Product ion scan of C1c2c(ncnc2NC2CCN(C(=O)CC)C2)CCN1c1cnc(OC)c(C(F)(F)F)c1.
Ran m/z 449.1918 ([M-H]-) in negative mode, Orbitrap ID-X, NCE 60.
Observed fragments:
m/z 68.996 -- 63.7 CF3-, 72.045 -- 87.6 C3H6NO-, 158.072 -- 32.1 C9H8N3-, 160.088 -- 100.0 C9H10N3-, 172.088 -- 32.5 C10H10N3-, 176.020 -- 45.4, 189.114 -- 98.3 C10H13N4-, 245.140 -- 32.2 C13H17N4O-.
